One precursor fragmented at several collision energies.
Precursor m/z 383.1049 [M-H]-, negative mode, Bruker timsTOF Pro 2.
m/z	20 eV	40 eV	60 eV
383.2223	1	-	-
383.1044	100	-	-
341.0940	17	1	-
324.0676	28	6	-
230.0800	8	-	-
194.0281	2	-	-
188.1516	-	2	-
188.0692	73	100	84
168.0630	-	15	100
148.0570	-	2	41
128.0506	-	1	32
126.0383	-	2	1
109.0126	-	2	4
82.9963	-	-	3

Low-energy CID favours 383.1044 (C18H18F3N2O2S-), whereas high-energy CID favours 168.0630 (C9H8F2N-).
Which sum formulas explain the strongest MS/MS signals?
341.0940 C16H16F3N2OS-, 324.0676 C16H13F3NOS-, 188.0692 C9H9F3N-, 168.0630 C9H8F2N-, 148.0570 C9H7FN-, 128.0506 C9H6N-
Which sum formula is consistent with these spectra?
C18H19F3N2O2S
What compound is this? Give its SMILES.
CC(=O)NC(CC(=O)Nc1cccc(CCC(F)(F)F)c1)c1cccs1
